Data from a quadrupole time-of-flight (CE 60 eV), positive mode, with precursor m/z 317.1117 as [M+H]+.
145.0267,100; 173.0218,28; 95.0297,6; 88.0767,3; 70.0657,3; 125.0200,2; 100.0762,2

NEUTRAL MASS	316.1035
FORMULA	C14H15F3N2O3
SMILES	CC1(O)CN(C(=O)CNC(=O)c2ccccc2C(F)(F)F)C1
NAME	N-[2-(3-hydroxy-3-methylazetidin-1-yl)-2-oxoethyl]-2-(trifluoromethyl)benzamide
